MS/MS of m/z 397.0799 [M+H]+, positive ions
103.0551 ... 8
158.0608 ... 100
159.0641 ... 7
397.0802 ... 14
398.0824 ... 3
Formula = C19H16N4O2S2
Smiles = COc1cccc(Nc2nnc(SCc3ncc(-c4ccccc4)o3)s2)c1
Instrument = Bruker timsTOF Pro 2
Collision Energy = 20 eV
Ccs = 201.0
